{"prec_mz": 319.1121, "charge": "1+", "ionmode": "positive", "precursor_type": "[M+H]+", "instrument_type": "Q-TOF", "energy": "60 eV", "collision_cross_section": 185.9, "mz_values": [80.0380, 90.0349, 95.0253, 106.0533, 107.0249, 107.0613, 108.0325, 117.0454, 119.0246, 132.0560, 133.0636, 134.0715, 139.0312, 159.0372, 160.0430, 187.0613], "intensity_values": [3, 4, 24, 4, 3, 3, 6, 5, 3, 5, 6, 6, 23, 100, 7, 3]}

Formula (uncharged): C14H12F2N6O. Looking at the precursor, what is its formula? C14H13F2N6O+. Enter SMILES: O=C(Nc1ccc(-n2cncn2)cc1)c1cnn(CC(F)F)c1. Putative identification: 1-(2,2-difluoroethyl)-N-[4-(1H-1,2,4-triazol-1-yl)phenyl]-1H-pyrazole-4-carboxamide.
